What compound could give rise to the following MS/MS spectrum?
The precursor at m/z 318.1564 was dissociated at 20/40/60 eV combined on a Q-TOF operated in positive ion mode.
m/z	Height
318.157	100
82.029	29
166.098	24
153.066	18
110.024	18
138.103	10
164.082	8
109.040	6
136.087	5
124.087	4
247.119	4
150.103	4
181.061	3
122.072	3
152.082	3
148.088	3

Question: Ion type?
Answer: [M+H]+
Question: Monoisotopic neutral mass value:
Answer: 317.1488
Question: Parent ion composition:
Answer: C15H20N5O3+
Question: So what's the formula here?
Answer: C15H19N5O3
Question: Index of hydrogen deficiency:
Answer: 9
Question: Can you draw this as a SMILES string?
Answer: O1CCN(C(=O)c2cc(C)no2)CC1c1ccnc(N(C)C)n1
Question: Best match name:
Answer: N,N-dimethyl-4-[4-(3-methyl-1,2-oxazole-5-carbonyl)morpholin-2-yl]pyrimidin-2-amine
